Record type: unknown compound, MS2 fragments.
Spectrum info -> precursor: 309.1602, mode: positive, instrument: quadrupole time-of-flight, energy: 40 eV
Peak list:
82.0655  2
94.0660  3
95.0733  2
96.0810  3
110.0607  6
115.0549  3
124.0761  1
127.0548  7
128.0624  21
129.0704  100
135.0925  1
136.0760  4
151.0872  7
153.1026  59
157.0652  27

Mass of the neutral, [M+H]+ basis: 309.1602 - 1.0073 = 308.1529 Da
Formula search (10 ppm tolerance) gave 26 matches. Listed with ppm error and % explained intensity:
C19H20N2O2 +1.4 ppm, 100%
C16H21FN2O3 -2.3 ppm, 100%
C12H17FN8O +6.5 ppm, 100%
Coverage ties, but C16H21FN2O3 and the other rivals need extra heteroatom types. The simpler C19H20N2O2 is right (+1.4 ppm; RDBE 11).
Main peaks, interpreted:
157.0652 C11H9O+, loss of C8H12N2O
153.1026 C8H13N2O+, loss of C11H8O
151.0872 C8H11N2O+, loss of C11H10O
129.0704 C10H9+, loss of C9H12N2O2
128.0624 C10H8+, loss of C9H13N2O2
127.0548 C10H7+, loss of C9H14N2O2
110.0607 C6H8NO+, loss of C13H13NO
Fragment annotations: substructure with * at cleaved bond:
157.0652 *C(=O)C1C2Cc3ccccc3C21
153.1026 *N1CCC(c2ncco2)CC1
151.0872 *N1CCC(c2ncco2)CC1
129.0704 *C1C2Cc3ccccc3C12
Final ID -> O=C(C1C2Cc3ccccc3C21)N1CCC(c2ncco2)CC1 | C19H20N2O2
